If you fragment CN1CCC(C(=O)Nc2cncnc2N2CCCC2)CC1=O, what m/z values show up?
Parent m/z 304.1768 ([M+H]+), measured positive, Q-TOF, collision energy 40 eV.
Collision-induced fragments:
HIGH: [112.0766, 140.0711, 165.1143]
MID: [84.0819, 94.0661, 96.0454, 122.0608, 126.0918, 273.1358, 304.1771]
